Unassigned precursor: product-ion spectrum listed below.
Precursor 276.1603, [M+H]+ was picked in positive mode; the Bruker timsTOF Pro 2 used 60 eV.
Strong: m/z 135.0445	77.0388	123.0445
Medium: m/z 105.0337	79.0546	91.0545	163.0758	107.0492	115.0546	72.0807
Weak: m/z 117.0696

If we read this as [M+H]+, the neutral should be 276.1603 - 1.0073 = 275.1530 Da.
With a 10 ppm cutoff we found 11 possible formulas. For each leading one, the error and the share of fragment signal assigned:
C16H21NO3 +3.2 ppm, 99%
C11H22ClN5O +6.3 ppm, 64%
C10H22N5O2P +6.9 ppm, 47%
C9H18FN7O2 +8.8 ppm, 51%
C16H21NO3 was retained as the molecular formula: +3.2 ppm, RDBE 7, best fragment agreement.
Product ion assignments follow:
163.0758 C10H11O2+, loss of C6H11NO
135.0445 C8H7O2+, loss of C8H15NO
123.0445 C7H7O2+, loss of C9H15NO
115.0546 C9H7+, loss of C7H15NO3
107.0492 C7H7O+, loss of C9H15NO2; hydroxybenzyl
105.0337 C7H5O+, loss of C9H17NO2
91.0545 C7H7+, loss of C9H15NO3; benzyl/tropylium
79.0546 C6H7+, loss of C10H15NO3
77.0388 C6H5+, loss of C10H17NO3; phenyl
The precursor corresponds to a C16H21NO3 species with structure O=C(CCc1ccc2c(c1)OCCCO2)N1CCCC1.
